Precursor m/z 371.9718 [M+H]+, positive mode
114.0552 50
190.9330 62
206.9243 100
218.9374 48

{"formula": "C11H12BrF2NO4S", "fragments": "114.0552 C5H8NO2+", "smiles": "O=S(=O)(c1cc(Br)c(F)cc1F)N1CCOC(CO)C1", "instrument": "Bruker timsTOF Pro 2", "collision_energy": "40 eV", "ccs": "175.1"}
